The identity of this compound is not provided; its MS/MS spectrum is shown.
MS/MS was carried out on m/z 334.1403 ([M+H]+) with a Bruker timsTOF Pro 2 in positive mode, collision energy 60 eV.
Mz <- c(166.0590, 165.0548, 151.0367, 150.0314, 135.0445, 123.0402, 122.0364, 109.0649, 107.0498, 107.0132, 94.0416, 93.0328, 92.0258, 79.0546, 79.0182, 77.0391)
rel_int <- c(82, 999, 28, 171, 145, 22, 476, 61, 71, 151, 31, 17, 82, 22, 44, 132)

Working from [M+H]+: M = 334.1403 - 1.0073 = 333.1330 Da.
55 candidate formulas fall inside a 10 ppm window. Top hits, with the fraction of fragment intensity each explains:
C16H19N3O5 +1.7 ppm, 100%
C13H20FN3O6 -1.8 ppm, 100%
C14H21F2N3O2S +2.3 ppm, 100%
C10H20N7O4P +4.8 ppm, 100%
C14H16FN7O2 -5.8 ppm, 100%
Tie-break: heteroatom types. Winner C16H19N3O5 (+1.7 ppm, RDBE 9); runner-up C13H20FN3O6 needs more element kinds.
Product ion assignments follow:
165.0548 C9H9O3+, loss of C7H11N3O2
150.0314 C6H4N3O2+, loss of C10H16O3
135.0445 C8H7O2+, loss of C8H13N3O3; methylenedioxybenzyl or methoxybenzoyl
122.0364 C5H4N3O+, loss of C11H16O4
77.0391 C6H5+, loss of C10H15N3O5; phenyl
Substructures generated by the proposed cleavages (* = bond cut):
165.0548 *C(=O)c1ccc(OC)cc1OC
135.0445 *c1ccc(OC)cc1OC
Identified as COc1ccc(C(=O)Nc2cnn(C(C)(C)C(=O)O)c2)c(OC)c1 (molecular formula C16H19N3O5).
